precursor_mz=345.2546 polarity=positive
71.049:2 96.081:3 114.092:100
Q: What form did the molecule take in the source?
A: [M+H]+
Q: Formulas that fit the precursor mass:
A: C14H32N8S (+0.8 ppm), C21H32N2O2 (+2.7 ppm), C16H32F4N2O (+6.5 ppm), C18H36N2O2S (-7.0 ppm); 14 CHNOPSFCl formulas within 10 ppm
Q: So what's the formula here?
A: C21H32N2O2
Q: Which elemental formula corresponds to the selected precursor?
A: C21H33N2O2+
Q: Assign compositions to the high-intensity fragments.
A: 114.092 C6H12NO+; 96.081 C6H10N+
Q: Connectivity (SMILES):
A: CC(C)(C)c1ccc(C2CCCN2C(=O)CN2CCC(CO)C2)cc1
Q: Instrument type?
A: Bruker timsTOF Pro 2
Q: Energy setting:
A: 40 eV
Q: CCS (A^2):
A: 192.1
